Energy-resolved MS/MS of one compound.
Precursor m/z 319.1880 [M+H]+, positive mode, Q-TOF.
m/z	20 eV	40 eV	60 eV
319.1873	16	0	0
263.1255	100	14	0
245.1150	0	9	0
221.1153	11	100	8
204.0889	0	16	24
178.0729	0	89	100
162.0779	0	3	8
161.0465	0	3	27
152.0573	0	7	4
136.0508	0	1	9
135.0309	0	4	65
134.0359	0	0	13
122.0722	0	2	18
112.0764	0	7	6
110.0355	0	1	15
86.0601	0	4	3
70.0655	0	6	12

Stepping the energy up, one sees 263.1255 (C11H15N6O2+) lose its lead to 178.0729 (C7H8N5O+).
Fragment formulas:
263.1255 C11H15N6O2+, 221.1153 C9H13N6O+, 204.0889 C9H10N5O+, 178.0729 C7H8N5O+, 161.0465 C7H5N4O+, 135.0309 C5H3N4O+, 70.0655 C4H8N+
Top-ranked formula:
C15H22N6O2
Suggested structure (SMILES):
CC(=O)N1CCN(c2nc3c(cnn3C(C)(C)C)c(=O)[nH]2)CC1
